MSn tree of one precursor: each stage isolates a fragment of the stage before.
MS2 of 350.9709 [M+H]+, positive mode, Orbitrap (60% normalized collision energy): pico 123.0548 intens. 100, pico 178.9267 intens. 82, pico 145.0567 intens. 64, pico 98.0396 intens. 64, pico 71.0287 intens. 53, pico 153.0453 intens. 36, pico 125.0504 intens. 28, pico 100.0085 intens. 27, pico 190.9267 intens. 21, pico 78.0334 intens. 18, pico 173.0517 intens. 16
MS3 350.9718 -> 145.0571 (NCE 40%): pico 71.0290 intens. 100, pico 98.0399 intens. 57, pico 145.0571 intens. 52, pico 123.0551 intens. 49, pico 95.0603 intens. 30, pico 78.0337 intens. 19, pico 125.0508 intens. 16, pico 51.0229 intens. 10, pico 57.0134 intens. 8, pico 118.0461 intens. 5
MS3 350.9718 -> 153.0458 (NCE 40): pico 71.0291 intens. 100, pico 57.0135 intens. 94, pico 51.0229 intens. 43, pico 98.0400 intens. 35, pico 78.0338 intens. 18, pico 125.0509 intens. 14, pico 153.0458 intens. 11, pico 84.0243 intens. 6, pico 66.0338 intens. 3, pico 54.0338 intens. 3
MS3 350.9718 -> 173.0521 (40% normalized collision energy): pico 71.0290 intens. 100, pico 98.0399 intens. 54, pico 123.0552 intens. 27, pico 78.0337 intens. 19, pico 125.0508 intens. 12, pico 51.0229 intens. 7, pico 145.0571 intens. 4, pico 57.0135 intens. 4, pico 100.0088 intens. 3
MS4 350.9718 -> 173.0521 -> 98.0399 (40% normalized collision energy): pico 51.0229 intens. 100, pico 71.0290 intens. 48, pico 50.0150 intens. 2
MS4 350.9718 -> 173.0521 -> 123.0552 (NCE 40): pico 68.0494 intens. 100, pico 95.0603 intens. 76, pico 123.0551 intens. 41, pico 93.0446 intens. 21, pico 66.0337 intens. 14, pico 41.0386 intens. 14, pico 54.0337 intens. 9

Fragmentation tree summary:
C10H10BrF2N4OS+ -(C4H3BrN2OS)-> C6H7F2N2+
C10H10BrF2N4OS+ -(C3H4BrFN2S)-> C7H6FN2O+
C10H10BrF2N4OS+ -(C3H3BrN2S)-> C7H7F2N2O+ -(C2H2FNO)-> C5H5FN+
C10H10BrF2N4OS+ -(C3H3BrN2S)-> C7H7F2N2O+ -(CF2)-> C6H7N2O+
formula	C10H9BrF2N4OS
smiles	FC(F)c1cc(C)n(CC(=O)Nc2ncc(Br)s2)n1
